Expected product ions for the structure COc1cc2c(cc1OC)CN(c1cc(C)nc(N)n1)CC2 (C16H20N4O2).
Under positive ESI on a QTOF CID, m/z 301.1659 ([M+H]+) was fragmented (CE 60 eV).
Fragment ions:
m/z (Th)             RelativeIntensity
67.029               16
83.060               4
91.054               4
95.060               5
103.054              7
105.070              10
108.056              53
115.054              5
125.083              8
131.050              7
133.065              7
137.083              100
146.072              4
161.060              4
243.124              5
285.134              12
CCS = 177.8
